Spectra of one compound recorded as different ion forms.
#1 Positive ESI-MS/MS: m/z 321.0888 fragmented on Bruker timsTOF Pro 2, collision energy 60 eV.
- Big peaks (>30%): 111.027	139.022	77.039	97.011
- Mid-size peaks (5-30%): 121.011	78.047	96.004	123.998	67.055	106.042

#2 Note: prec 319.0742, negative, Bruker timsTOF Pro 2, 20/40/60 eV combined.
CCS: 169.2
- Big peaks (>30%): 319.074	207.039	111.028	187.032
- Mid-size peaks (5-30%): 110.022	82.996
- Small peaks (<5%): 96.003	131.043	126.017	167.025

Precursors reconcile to 320.0815 from 321.0888 as [M+H]+, 320.0815 from 319.0742 as [M-H]-.
Formula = C13H15F3N2O2S
Fragments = from the [M-H]- precursor, 207.039 C7H6F3N2O2-, 187.032 C7H5F2N2O2-, 111.028 C6H7S-, 110.022 C3H3F3N-, 82.996 C4H3S-
Smiles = CCc1ccsc1C(=O)NC1CCN(CC(F)(F)F)C1=O
